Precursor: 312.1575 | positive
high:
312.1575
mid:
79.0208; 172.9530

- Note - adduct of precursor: [M+Na]+
- Proposed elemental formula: C17H23NO3
- MS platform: Orbitrap ID-X
- Energy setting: 30% (normalized)
